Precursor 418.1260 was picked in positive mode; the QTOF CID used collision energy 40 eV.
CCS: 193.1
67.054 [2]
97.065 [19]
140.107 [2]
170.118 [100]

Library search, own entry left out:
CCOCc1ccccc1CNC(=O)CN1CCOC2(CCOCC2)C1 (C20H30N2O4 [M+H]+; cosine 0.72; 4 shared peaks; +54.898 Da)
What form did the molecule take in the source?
[M+H]+
Neutral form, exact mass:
417.1179
Which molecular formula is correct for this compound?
C17H19ClF3N5O2
Main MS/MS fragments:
170.118 C9H16NO2+, 97.065 C6H9O+
Report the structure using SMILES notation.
FC(F)(F)c1cc(Cl)ccc1-n1nnnc1CN1CCOC2(CCOCC2)C1
